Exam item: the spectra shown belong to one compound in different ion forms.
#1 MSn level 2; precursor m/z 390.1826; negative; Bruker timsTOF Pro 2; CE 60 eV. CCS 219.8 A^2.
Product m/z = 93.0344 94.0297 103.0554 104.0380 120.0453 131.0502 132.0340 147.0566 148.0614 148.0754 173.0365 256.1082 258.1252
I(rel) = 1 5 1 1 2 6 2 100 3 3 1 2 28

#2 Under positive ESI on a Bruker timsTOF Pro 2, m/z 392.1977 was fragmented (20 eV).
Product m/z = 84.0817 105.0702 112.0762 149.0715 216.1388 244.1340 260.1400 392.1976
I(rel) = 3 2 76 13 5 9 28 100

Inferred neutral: 391.1899 from 390.1826 as [M-H]-; 391.1904 from 392.1977 as [M+H]+
Question: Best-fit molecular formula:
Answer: C23H25N3O3
Question: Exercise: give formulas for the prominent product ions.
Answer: from the [M+H]+ precursor, 260.1400 C14H18N3O2+, 244.1340 C15H18NO2+, 216.1388 C14H18NO+, 149.0715 C8H9N2O+, 112.0762 C6H10NO+
Question: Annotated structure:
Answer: Cc1nc2ccc(NC(=O)C3CCN(C(=O)CCc4ccccc4)CC3)cc2o1
Question: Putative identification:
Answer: N-(2-methyl-1,3-benzoxazol-6-yl)-1-(3-phenylpropanoyl)piperidine-4-carboxamide
